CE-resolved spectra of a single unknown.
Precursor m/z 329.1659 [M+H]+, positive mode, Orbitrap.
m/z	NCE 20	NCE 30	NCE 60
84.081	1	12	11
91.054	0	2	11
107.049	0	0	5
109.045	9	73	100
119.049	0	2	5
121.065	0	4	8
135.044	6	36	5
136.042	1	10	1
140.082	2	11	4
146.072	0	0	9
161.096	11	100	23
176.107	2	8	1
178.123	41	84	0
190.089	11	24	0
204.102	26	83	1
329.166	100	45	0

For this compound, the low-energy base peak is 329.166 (C19H22FN2O2+) and the high-energy base peak is 109.045 (C7H6F+).
Note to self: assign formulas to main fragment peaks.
204.102 C12H14NO2+, 190.089 C11H11FN2+, 178.123 C11H16NO+, 161.096 C11H13O+, 136.042 C7H5FN2+, 109.045 C7H6F+, 91.054 C7H7+
What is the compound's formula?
C19H21FN2O2
Proposed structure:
COc1ccc(C2CCN(C(=O)NCc3ccc(F)cc3)C2)cc1
